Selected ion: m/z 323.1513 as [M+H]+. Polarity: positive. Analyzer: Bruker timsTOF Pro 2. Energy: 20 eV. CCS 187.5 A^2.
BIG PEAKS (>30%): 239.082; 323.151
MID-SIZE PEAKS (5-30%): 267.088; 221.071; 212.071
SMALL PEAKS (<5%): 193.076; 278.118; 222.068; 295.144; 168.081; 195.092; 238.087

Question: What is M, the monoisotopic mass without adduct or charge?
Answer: 322.1430
Question: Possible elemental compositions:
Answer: C10H20ClFN8O (+2.4 ppm), C18H18N4O2 (+3.3 ppm), C9H21F3N4O5 (-7.4 ppm), C13H16F2N8 (-8.0 ppm); 37 CHNOPSFCl formulas within 10 ppm
Question: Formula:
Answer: C18H18N4O2
Question: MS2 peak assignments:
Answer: 267.088 C14H11N4O2+
Question: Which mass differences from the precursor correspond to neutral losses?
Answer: C4H8 (butene) to 267.088
Question: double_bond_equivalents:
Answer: 12
Question: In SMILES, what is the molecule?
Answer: CC(C)(C)n1cc(C=Cc2cc(C(=O)O)c3ccccc3n2)nn1
